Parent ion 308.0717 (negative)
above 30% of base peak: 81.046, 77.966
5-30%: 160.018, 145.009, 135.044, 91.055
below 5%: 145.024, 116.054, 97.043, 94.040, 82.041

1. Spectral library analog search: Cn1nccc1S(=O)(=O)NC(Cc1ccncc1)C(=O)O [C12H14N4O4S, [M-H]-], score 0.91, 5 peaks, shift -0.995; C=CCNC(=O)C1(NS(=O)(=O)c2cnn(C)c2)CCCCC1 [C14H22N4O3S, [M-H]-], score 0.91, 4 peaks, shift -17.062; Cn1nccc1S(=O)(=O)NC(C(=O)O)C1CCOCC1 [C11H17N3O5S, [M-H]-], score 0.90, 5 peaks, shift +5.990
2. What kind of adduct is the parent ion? [M-H]-
3. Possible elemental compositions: C9H18ClF2NO6 (-0.3 ppm), C13H15N3O4S (+2.1 ppm), C10H13F2N3O6 (+5.6 ppm), C14H16FN3S2 (+6.5 ppm); 56 CHNOPSFCl formulas within 10 ppm
4. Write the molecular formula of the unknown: C13H15N3O4S
5. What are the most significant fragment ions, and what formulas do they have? 160.018 C4H6N3O2S-; 145.009 C4H5N2O2S-; 91.055 C7H7-; 81.046 C4H5N2-; 77.966 NO2S-
6. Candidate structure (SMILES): Cn1nccc1S(=O)(=O)NCCc1cccc(C(=O)O)c1
7. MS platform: Bruker timsTOF Pro 2
8. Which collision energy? 60 eV
9. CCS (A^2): 164.4
